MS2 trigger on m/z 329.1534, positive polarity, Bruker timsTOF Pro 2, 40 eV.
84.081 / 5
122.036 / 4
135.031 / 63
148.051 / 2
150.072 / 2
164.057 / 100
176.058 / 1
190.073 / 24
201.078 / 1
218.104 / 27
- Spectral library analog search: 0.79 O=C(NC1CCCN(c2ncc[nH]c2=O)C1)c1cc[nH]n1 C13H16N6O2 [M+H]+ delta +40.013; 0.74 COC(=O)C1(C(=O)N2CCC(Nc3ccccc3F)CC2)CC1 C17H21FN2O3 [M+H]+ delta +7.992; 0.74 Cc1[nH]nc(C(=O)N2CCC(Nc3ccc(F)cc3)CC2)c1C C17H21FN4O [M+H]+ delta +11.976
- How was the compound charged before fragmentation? [M+H]+
- Formula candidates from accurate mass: C15H21F5O2 (-0.1 ppm), C14H22FN4O2P (-1.0 ppm), C16H17FN6O (+4.1 ppm); 49 CHNOPSFCl formulas within 10 ppm
- Provide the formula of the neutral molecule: C16H17FN6O
- Structure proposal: O=c1nc(N2CCC(Nc3ccc(F)cc3)CC2)[nH]c2[nH]ncc12
